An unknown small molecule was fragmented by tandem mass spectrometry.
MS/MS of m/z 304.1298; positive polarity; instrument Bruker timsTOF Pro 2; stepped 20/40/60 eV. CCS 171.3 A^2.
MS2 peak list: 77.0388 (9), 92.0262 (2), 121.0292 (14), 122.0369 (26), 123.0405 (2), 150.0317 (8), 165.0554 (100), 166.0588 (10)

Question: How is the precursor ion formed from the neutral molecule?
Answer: [M+H]+
Question: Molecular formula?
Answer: C15H17N3O4
Question: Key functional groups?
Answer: amide; methoxy; benzene ring
Question: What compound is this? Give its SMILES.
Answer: COc1cccc(C(=O)NCc2nc(C3CC3)no2)c1OC
